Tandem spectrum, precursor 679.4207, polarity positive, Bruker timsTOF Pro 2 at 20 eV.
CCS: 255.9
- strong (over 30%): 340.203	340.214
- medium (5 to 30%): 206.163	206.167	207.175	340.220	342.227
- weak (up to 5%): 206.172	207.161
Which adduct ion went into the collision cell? [2M+H]+. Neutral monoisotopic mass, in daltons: 339.2059. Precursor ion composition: C38H51N10O2+. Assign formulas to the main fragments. 340.214 C19H26N5O+; 207.161 C11H19N4+. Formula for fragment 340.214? C19H26N5O+. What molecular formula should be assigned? C19H25N5O. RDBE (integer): 10. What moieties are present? tertiary amine, urea, pyridine, pyrrolidine. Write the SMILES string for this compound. Cc1cncc(NC(=O)N(C)CC2CCN(C)C2c2cccnc2)c1.
